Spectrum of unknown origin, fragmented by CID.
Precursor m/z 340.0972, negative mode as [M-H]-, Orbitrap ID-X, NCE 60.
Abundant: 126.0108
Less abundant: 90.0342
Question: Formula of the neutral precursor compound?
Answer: C17H16ClN5O
Question: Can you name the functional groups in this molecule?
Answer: urea, benzene ring, pyridine, pyrazole, aryl chloride
Question: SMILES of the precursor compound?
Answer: Cn1nc(-c2ccccn2)cc1CNC(=O)Nc1ccccc1Cl
